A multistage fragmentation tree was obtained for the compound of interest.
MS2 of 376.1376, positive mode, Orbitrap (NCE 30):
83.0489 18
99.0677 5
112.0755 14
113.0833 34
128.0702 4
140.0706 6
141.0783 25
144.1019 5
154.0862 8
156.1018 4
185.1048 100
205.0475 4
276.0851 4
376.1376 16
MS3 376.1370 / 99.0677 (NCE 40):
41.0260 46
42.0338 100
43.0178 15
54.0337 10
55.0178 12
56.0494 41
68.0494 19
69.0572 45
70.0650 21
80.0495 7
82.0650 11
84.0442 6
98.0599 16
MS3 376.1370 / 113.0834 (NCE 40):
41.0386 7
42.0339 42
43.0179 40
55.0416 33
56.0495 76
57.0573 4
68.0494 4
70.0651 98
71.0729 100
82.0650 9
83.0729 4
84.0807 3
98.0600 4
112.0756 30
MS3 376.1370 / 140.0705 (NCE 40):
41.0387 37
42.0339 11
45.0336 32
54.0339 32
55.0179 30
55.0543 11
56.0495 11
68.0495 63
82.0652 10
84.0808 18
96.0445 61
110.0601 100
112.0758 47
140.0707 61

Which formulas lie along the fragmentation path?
C17H21F3NO5+, minus C12H12F3O4 gives C5H9NO+
C17H21F3NO5+, minus C11H10F3O4 gives C6H11NO+
C17H21F3NO5+, minus C10H11F3O3 gives C7H10NO2+
Adduct	[M+H]+
Formula	C17H20F3NO5
Smiles	O=C(COc1ccccc1OCC(F)(F)F)N1CCOCC12CCOC2
Name	1-{2,9-dioxa-6-azaspiro[4.5]decan-6-yl}-2-[2-(2,2,2-trifluoroethoxy)phenoxy]ethan-1-one
